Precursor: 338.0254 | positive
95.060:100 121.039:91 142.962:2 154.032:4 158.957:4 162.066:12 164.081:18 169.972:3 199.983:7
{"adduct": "[M+H]+", "formula": "C13H11N3O4S2", "class": "Organic acids and derivatives > Carboxylic acids and derivatives > Amino acids, peptides, and analogues", "smiles": "CN1C(C(=O)Nc2ccccn2)=C(O)c2sccc2S1(=O)=O", "name": "tenoxicam", "instrument": "Orbitrap ID-X", "collision_energy": "NCE 30"}
